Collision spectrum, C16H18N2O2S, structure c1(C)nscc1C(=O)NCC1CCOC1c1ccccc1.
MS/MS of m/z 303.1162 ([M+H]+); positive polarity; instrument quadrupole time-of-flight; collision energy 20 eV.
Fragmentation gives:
117.070 ... 3 = C9H9+; 126.001 ... 100 = C5H4NOS+; 128.017 ... 8 = C5H6NOS+; 128.063 ... 3 = C10H8+;
131.086 ... 6 = C10H11+; 143.028 ... 10 = C5H7N2OS+; 143.086 ... 32 = C11H11+; 155.028 ... 61 = C6H7N2OS+;
157.044 ... 2 = C6H9N2OS+; 159.081 ... 14 = C11H11O+; 161.097 ... 12 = C11H13O+; 303.117 ... 71 = C16H19N2O2S+
